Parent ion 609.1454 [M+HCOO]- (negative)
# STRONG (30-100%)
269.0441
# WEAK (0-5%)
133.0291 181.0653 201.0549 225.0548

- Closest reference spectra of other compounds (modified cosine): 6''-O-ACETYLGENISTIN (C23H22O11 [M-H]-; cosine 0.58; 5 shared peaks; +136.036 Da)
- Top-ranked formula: C26H28O14
- Superclass/class: Isoflavonoid O-glycosides
- What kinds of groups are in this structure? phenol; alcohol; glycoside; benzene ring
- Deduced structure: O=c1c(-c2ccc(O)cc2)coc2cc(OC3OC(COC4OCC(O)(CO)C4O)C(O)C(O)C3O)cc(O)c12
- State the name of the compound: Ambocin
- Source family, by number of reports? Fabaceae
- Instrument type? Orbitrap ID-X
- Collision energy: NCE 60%
